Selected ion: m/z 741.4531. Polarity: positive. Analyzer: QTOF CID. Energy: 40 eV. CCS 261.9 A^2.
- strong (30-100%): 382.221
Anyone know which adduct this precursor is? [2M+Na]+. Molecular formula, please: C19H29N5O2. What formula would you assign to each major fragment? 382.221 C19H29N5NaO2+.
